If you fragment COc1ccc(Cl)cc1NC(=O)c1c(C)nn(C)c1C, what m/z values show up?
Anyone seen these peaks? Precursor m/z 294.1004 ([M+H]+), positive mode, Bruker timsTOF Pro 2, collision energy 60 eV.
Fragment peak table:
68.050[47]|78.034[79] (C5H4N+)|79.055[69] (C6H7+)|93.058[117] (C6H7N+)|94.065[62] (C6H8N+)|95.061[61] (C5H7N2+)|109.077[195] (C6H9N2+)|110.085[162] (C6H10N2+)|111.092[92] (C6H11N2+)|113.003[148]|122.048[62]|123.056[60] (C6H7N2O+)|137.072[999] (C7H9N2O+)|166.006[103] (C8H5ClNO+)|168.993[120] (C7H4ClNO2+)|212.082[56] (C12H10N3O+)
